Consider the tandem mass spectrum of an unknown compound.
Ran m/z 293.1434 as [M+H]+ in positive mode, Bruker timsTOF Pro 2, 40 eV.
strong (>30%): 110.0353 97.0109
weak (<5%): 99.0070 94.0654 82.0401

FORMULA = C14H20N4OS
NAME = 1-(1-tert-butyl-1H-pyrazol-4-yl)-3-methyl-3-[(thiophen-2-yl)methyl]urea
SMILES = CN(Cc1cccs1)C(=O)Nc1cnn(C(C)(C)C)c1
